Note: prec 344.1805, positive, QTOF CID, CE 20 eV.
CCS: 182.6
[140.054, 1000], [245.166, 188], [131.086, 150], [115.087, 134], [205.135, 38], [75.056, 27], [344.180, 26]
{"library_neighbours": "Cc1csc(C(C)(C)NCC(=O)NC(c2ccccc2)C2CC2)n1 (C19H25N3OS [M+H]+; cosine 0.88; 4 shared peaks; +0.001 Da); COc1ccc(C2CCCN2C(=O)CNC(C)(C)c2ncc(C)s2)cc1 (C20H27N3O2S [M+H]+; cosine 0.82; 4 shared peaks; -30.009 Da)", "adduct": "[M+H]+", "candidate_formulas": "C13H24F3N3O4 (+3.9 ppm), C19H25N3OS (+4.1 ppm), C13H28Cl2FN5 (+7.7 ppm), C13H30FN3O2S2 (-9.1 ppm); 42 CHNOPSFCl formulas within 10 ppm", "formula": "C19H25N3OS", "fragments": "245.166 C15H21N2O+, 205.135 C12H17N2O+, 140.054 C7H10NS+, 131.086 C10H11+, 115.087 C5H11N2O+", "smiles": "Cc1csc(C(C)(C)NCC(=O)NC2(c3ccccc3)CCC2)n1", "name": "2-{[2-(4-methyl-1,3-thiazol-2-yl)propan-2-yl]amino}-N-(1-phenylcyclobutyl)acetamide"}
